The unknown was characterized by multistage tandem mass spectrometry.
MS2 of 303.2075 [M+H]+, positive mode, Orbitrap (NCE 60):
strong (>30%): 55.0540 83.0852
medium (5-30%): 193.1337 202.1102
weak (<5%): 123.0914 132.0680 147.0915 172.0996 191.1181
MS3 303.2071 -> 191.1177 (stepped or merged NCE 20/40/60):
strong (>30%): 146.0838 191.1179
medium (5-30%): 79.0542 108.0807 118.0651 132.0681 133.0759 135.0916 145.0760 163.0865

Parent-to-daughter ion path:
C18H27N2O2+ -(C7H12O)-> C11H15N2O+
{"formula": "C18H26N2O2", "name": "N-[5-methyl-2-(4-morpholinyl)phenyl]cyclohexanecarboxamide", "smiles": "Cc1ccc(N2CCOCC2)c(NC(=O)C2CCCCC2)c1"}
